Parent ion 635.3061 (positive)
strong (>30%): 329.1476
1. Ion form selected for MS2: [2M+Na]+
2. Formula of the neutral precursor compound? C16H22N2O4
3. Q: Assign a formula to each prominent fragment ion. 329.1476 C16H22N2NaO4+
4. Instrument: Bruker timsTOF Pro 2
5. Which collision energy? 60 eV
6. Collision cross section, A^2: 234.6
